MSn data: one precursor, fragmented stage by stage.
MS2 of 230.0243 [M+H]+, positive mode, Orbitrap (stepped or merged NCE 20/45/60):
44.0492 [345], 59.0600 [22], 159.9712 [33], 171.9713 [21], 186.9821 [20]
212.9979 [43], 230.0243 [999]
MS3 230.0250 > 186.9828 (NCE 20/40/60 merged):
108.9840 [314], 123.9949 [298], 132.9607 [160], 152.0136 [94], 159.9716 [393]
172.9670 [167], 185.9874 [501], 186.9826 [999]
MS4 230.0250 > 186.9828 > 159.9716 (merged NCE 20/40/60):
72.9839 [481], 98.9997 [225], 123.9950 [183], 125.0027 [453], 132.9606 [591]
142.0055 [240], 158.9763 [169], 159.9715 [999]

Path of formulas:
C9H10Cl2N3+ -(C2H5N)-> C7H5Cl2N2+ -(CHN)-> C6H4Cl2N+
FORMULA: C9H9Cl2N3
CLASS: Halobenzenes
SMILES: Clc1cccc(Cl)c1NC1=NCCN1
NAME: clonidine
